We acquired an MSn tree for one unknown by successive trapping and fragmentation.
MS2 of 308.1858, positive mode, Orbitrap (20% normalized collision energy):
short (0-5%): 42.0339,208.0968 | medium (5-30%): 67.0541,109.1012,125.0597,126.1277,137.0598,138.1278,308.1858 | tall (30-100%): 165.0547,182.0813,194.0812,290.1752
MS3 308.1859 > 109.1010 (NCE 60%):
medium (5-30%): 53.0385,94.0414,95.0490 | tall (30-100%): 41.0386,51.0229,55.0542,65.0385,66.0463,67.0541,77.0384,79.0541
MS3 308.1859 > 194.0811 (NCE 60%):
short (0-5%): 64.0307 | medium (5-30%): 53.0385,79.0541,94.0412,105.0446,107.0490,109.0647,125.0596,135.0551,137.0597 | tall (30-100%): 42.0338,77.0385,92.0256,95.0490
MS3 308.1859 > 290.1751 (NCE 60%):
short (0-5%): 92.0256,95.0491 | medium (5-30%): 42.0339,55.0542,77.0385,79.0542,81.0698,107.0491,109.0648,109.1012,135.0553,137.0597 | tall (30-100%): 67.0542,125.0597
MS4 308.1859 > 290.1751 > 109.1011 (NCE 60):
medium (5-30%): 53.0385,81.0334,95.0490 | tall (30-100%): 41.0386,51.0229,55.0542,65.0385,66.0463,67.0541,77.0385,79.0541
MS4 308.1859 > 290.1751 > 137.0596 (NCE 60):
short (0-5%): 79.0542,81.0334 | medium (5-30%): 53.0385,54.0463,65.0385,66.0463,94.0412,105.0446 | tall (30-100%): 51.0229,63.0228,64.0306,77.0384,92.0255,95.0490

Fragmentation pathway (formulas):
C17H26NO4+ -(C9H13NO4)-> C8H13+
C17H26NO4+ -(C7H14O)-> C10H12NO3+
C17H26NO4+ -(H2O)-> C17H24NO3+ -(C9H11NO3)-> C8H13+
C17H26NO4+ -(H2O)-> C17H24NO3+ -(C9H15NO)-> C8H9O2+
ADDUCT: [M+H]+
FORMULA: C17H25NO4
SMILES: COc1cccc(OCC(=O)NCC(O)C2CCCCC2)c1
